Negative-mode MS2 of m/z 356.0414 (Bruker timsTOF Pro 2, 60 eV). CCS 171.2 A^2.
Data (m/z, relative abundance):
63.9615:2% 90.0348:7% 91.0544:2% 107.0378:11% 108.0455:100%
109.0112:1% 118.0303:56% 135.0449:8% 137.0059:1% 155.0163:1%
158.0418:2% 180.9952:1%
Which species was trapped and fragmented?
[M-H]-
Empirical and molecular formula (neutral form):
C15H13F2NO5S
Predicted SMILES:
Cc1ccc(C(=O)O)cc1S(=O)(=O)Nc1ccccc1OC(F)F
